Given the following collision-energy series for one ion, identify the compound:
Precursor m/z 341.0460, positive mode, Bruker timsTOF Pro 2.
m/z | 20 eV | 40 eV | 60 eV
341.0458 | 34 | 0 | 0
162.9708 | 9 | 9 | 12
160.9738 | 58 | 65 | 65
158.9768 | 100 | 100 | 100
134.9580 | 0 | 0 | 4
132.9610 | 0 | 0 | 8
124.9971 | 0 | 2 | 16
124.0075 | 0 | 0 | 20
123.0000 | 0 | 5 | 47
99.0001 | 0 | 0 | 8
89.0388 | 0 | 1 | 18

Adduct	[M+H]+
Fragments	158.9768 C7H5Cl2+; 124.0075 C7H5Cl+; 123.0000 C7H4Cl+; 89.0388 C7H5+
Formula	C15H14Cl2N2O3
Smiles	COCC(=O)Nc1ccc(=O)n(Cc2ccc(Cl)c(Cl)c2)c1
Name	N-{1-[(3,4-dichlorophenyl)methyl]-6-oxo-1,6-dihydropyridin-3-yl}-2-methoxyacetamide
